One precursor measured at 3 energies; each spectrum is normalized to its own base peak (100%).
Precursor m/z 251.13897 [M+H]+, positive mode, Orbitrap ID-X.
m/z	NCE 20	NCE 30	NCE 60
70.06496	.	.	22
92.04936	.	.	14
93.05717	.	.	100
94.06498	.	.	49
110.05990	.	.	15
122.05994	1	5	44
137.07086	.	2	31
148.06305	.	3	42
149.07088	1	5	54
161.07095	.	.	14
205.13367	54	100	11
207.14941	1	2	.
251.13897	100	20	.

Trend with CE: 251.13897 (C13H19N2O3+) dominant early, 93.05717 (C6H7N+) dominant late.
1. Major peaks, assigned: 205.13367 C12H17N2O+, 161.07095 C9H9N2O+, 149.07088 C8H9N2O+, 148.06305 C8H8N2O+, 137.07086 C7H9N2O+, 122.05994 C7H8NO+, 110.05990 C6H8NO+, 94.06498 C6H8N+
2. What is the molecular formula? C13H18N2O3
3. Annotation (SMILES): Cc1cncc(C(=O)NC(CC(C)C)C(=O)O)c1
4. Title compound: (2R)-4-methyl-2-[(5-methylpyridin-3-yl)formamido]pentanoic acid
